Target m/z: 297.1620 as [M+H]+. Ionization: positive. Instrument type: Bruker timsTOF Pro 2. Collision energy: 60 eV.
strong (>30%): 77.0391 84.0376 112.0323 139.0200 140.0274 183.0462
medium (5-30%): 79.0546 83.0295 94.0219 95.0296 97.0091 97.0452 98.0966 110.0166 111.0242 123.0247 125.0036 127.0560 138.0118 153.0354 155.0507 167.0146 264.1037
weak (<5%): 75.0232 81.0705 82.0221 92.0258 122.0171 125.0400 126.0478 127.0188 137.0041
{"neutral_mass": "296.1536", "precursor_ion": "C15H22FN2O3+", "fragments": "183.0462 C9H8FO3+; 155.0507 C8H8FO2+; 140.0274 C7H5FO2+; 139.0200 C7H4FO2+; 112.0323 C6H5FO+; 97.0452 C6H6F+; 95.0296 C6H4F+; 77.0391 C6H5+", "diagnostic_ions": "77.0391 = phenyl", "formula": "C15H21FN2O3", "rdbe": "6", "groups": "amide; methoxy; primary amine; benzene ring; piperidine; aryl fluoride", "smiles": "COc1cc(F)c(C(=O)N2CCCCC2CN)cc1OC", "name": "1-[1-(2-fluoro-4,5-dimethoxybenzoyl)piperidin-2-yl]methanamine"}
